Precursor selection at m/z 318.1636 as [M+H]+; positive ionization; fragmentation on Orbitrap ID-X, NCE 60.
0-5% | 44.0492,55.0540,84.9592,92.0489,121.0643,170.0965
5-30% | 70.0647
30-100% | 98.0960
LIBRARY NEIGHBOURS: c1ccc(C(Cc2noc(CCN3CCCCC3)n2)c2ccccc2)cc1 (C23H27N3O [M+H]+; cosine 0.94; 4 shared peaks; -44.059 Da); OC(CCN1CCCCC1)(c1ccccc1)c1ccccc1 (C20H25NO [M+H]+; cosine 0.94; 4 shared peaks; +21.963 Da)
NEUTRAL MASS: 317.1562
FORMULA: C17H23N3OS
FRAGMENTS: 98.0960 C6H12N+; 70.0647 C4H8N+; 55.0540 C4H7+
GROUPS: amide; tertiary amine; nitrile; piperidine; thiophene
SMILES: N#Cc1c(NC(=O)CN2CCCCC2)sc2c1CCCCC2
